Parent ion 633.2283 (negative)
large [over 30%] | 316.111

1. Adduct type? [2M-H]-
2. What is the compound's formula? C16H16FN3O3
3. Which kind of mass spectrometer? Bruker timsTOF Pro 2
4. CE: 20 eV
5. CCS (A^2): 249.1
